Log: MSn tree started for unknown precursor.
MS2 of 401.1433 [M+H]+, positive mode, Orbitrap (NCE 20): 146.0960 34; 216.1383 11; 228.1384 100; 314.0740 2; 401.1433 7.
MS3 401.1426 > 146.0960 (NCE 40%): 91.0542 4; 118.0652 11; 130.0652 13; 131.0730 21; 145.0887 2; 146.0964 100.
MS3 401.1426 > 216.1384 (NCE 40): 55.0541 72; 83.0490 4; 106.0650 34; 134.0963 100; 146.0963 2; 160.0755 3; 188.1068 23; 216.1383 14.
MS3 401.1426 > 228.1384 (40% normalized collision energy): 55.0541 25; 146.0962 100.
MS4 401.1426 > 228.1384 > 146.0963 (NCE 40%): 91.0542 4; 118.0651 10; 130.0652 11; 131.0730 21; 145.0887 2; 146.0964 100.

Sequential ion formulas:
C22H23ClFN2O2+ -(C12H11ClFNO2)-> C10H12N+
C22H23ClFN2O2+ -(C8H5ClFNO)-> C14H18NO+
C22H23ClFN2O2+ -(C7H5ClFNO)-> C15H18NO+ -(C5H6O)-> C10H12N+
{"formula": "C22H22ClFN2O2", "smiles": "O=C(NCc1ccc2c(c1)CCCN2C(=O)C1CCC1)c1cc(F)ccc1Cl", "name": "2-CHLORO-N-[(1-CYCLOBUTANECARBONYL-1,2,3,4-TETRAHYDROQUINOLIN-6-YL)METHYL]-5-FLUOROBENZAMIDE"}
